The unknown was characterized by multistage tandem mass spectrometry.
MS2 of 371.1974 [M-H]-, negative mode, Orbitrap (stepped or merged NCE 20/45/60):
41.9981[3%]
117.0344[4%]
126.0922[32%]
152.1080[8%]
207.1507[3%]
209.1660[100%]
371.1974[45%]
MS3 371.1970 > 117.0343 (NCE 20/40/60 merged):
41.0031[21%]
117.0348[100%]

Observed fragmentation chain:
C21H27N2O4- -(C13H22N2O3)-> C8H5O-
What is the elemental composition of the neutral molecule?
C21H28N2O4
Resolved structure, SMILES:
c1(CC(=O)N2CCC(NC(=O)C3CCCCC3)CC2)ccc(C(=O)O)cc1
